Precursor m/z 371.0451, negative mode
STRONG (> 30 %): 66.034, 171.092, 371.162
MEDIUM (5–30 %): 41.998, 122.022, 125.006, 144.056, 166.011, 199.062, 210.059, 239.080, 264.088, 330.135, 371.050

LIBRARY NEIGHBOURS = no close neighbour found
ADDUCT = [M+Cl]-
FORMULA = C13H15F3N2O3S
PRECURSOR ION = C13H15ClF3N2O3S-
FRAGMENTS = 210.059 C10H12NO2S-, 66.034 C4H4N-, 41.998 CNO-
INSTRUMENT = Orbitrap ID-X
COLLISION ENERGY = 30% (normalized)
